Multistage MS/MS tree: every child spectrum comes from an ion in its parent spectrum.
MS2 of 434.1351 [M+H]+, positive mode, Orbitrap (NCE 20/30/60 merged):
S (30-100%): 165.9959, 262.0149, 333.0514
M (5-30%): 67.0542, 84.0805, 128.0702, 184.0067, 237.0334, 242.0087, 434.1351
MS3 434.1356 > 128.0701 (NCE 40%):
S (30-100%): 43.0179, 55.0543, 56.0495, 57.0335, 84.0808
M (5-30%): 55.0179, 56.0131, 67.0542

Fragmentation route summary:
C18H23F3N3O4S+ -(C12H13F3N2O2S)-> C6H10NO2+
{"formula": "C18H22F3N3O4S", "smiles": "CCn1c(=O)c2c(C)c(C(=O)N3CCC(O)CC3)sc2n(CCC(F)(F)F)c1=O"}
